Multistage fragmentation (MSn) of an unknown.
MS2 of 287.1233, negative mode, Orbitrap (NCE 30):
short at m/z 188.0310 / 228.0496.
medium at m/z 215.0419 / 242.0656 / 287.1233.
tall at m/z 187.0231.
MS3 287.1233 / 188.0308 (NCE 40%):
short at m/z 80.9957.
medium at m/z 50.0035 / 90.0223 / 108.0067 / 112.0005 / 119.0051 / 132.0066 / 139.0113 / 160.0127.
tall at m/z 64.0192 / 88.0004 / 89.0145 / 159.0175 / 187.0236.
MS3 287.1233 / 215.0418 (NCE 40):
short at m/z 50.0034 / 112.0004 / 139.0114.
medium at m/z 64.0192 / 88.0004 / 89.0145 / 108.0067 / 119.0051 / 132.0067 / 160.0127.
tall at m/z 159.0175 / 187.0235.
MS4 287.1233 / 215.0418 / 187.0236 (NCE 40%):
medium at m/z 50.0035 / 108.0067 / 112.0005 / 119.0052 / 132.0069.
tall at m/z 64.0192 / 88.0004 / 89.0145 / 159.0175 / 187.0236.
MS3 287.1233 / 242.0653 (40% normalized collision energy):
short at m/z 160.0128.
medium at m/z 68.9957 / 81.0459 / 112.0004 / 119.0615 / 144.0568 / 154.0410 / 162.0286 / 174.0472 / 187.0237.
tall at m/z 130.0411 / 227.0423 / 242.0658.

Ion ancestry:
C11H14F3N6-, minus C4H10N gives C7H4F3N5-, minus CH2N gives C6H2F3N4-
C11H14F3N6-, minus C2H7N gives C9H7F3N5-
Question: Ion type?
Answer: [M-H]-
Question: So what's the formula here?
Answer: C11H15F3N6
Question: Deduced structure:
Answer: CCN(C)CCNc1ccc2nnc(C(F)(F)F)n2n1
